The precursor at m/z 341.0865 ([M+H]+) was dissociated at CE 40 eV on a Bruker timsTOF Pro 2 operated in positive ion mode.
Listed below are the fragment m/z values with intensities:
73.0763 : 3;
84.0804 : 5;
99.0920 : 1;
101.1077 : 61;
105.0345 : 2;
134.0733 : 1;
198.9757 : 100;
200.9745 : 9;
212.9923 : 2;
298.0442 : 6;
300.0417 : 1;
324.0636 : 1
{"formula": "C15H21BrN2O2", "smiles": "COc1ccc(CCC(=O)N2CCCNCC2)cc1Br"}
